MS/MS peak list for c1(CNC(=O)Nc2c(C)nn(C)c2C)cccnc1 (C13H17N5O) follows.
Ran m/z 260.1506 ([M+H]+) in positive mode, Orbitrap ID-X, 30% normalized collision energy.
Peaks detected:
152.0817 / 999
135.0552 / 158
109.0759 / 142
260.1503 / 110
92.0494 / 56
126.1025 / 30
167.0816 / 25
